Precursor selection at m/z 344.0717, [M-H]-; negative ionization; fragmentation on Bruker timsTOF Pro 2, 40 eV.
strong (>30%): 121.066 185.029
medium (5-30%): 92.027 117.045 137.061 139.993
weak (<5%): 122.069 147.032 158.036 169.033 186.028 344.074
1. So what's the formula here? C16H15N3O4S
2. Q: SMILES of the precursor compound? CCOc1cccc(S(=O)(=O)Nc2cc(-c3cccnc3)on2)c1
